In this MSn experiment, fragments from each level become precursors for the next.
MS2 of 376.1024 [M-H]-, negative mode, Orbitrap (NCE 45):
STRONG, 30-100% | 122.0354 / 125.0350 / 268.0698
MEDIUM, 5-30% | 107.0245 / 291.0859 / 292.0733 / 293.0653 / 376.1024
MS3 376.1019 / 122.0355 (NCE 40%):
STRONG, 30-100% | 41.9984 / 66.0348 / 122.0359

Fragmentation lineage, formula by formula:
C17H13F3N5O2-, minus C12H9F3N2O gives C5H4N3O-
What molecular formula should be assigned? C17H14F3N5O2
Any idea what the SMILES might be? FC(F)(F)c1cccc(C(=O)Nc2cc(C)nn2-c2nc(=O)cc(C)[nH]2)c1
